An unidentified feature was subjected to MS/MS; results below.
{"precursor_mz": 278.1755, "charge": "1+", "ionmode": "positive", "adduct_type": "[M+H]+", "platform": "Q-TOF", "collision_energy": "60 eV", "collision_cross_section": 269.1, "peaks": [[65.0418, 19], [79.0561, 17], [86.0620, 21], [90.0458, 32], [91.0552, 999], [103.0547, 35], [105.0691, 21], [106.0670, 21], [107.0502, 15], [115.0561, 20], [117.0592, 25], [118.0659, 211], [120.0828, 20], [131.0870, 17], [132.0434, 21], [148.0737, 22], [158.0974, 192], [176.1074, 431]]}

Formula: C16H23NO3
Smiles: CC(C)(C)OC(C(=O)N1CCC(O)C1)c1ccccc1
